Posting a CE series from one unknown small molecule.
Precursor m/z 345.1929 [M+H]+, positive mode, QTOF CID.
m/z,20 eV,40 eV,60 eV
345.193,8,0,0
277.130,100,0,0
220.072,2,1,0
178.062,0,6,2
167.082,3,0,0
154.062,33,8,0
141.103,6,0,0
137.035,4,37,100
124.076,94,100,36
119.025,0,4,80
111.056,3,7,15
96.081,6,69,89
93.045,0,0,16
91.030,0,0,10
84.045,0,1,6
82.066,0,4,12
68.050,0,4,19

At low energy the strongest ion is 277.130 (C13H17N4O3+), but at high energy 137.035 (C6H5N2O2+) outgrows it.
Which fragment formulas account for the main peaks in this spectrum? 277.130 C13H17N4O3+, 154.062 C6H8N3O2+, 137.035 C6H5N2O2+, 124.076 C7H10NO+, 119.025 C6H3N2O+, 111.056 C5H7N2O+, 96.081 C6H10N+, 93.045 C5H5N2+. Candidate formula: C18H24N4O3. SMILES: O=C(Nc1ccc(OC2CCCC2)nc1)NC1CC(=O)N(C2CC2)C1.
